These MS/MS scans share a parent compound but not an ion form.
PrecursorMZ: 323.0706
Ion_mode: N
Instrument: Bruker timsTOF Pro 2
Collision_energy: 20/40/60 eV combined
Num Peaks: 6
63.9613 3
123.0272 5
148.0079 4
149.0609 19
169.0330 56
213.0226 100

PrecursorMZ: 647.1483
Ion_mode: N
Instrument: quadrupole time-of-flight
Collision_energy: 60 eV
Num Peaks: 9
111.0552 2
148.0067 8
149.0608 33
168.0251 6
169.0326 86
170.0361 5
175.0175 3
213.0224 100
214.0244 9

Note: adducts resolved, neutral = 324.0779 from 323.0706 as [M-H]-; 324.0778 from 647.1483 as [2M-H]-.
Based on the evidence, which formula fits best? C14H16N2O5S
Exercise: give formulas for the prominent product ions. from the [M-H]- precursor, 213.0226 C9H9O4S-; 169.0330 C8H9O2S-; 149.0609 C9H9O2-; 123.0272 C7H7S-
Candidate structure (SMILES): CCc1oncc1NS(=O)(=O)c1cc(C)c(C)c(C(=O)O)c1
Annotated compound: 5-[(5-ethyl-1,2-oxazol-4-yl)sulfamoyl]-2,3-dimethylbenzoic acid
